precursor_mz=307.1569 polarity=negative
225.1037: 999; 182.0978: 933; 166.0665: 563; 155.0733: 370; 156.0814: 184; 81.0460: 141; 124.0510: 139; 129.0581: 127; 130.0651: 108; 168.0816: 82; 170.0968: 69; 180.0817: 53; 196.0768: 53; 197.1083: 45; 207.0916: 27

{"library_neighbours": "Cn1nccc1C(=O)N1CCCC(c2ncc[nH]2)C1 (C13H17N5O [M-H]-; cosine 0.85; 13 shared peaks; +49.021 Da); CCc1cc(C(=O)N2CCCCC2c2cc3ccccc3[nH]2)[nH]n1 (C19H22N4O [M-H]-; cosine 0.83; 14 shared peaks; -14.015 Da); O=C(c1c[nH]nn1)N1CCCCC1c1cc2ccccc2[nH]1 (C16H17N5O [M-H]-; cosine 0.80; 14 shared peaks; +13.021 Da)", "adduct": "[M-H]-", "neutral_mass": "308.1637", "formula": "C18H20N4O", "fragments": "225.1037 C14H13N2O-; 182.0978 C13H12N-; 166.0665 C12H8N-; 156.0814 C11H10N-; 155.0733 C11H9N-; 129.0581 C9H7N-; 124.0510 C5H6N3O-; 81.0460 C4H5N2-", "smiles": "Cn1nccc1C(=O)N1CCCCC1c1cc2ccccc2[nH]1", "instrument": "Bruker timsTOF Pro 2", "collision_energy": "40 eV", "ccs": "175.9"}
